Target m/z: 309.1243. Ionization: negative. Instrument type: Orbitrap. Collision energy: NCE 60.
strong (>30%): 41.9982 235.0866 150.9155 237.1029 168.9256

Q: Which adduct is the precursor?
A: [M-H]-
Q: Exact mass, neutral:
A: 310.1317
Q: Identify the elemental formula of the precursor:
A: C18H17N2O3-
Q: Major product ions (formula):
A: 237.1029 C15H13N2O-; 235.0866 C15H11N2O-; 41.9982 CNO-
Q: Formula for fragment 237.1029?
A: C15H13N2O-
Q: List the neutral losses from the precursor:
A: C3H6O2 (C3H6O2 (methyl acetate or propionic acid)) to 235.0866
Q: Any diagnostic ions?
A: 41.9982 = cyanate
Q: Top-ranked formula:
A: C18H18N2O3
Q: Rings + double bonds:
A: 11
Q: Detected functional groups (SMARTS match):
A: ester; lactam; benzene ring
Q: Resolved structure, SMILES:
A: CCOC(=O)c1c(C)[nH]c(C=C2C(=O)Nc3ccccc32)c1C
Q: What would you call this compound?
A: VEGF Receptor 2 Kinase Inhibitor I
